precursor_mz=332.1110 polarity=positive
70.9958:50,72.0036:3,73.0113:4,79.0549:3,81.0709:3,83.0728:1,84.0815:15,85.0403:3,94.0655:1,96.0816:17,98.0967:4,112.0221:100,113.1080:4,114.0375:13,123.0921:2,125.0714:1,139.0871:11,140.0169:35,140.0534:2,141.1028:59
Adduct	[M+H]+
Formula	C13H21N3O3S2
Fragments	141.1028 C7H13N2O+, 140.0169 C6H6NOS+, 112.0221 C5H6NS+, 96.0816 C6H10N+, 84.0815 C5H10N+
Diagnostic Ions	84.0815 = tetrahydropyridinium (piperidine type)
Smiles	N1(C(=O)c2sc(C)nc2C)CCCCC1CNS(C)(=O)=O
Name	N-{[1-(2,4-dimethyl-1,3-thiazole-5-carbonyl)piperidin-2-yl]methyl}methanesulfonamide
Instrument	Bruker timsTOF Pro 2
Collision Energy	60 eV
